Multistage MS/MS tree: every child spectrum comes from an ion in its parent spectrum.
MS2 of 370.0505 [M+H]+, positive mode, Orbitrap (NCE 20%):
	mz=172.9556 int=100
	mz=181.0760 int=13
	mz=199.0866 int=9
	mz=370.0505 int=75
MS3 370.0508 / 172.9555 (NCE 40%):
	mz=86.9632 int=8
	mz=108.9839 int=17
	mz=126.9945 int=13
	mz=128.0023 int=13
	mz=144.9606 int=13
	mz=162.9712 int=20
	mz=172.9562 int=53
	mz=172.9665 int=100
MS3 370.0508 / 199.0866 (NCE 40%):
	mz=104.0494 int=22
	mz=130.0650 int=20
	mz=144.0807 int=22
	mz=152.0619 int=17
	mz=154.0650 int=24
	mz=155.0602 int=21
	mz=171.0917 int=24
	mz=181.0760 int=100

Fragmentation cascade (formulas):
C19H14Cl2N3O+, minus C12H11N3 gives C7H3Cl2O+
- Determine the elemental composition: C19H13Cl2N3O
- Best-matching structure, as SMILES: O=C(NN=C(c1ccccc1)c1cccnc1)c1ccc(Cl)cc1Cl
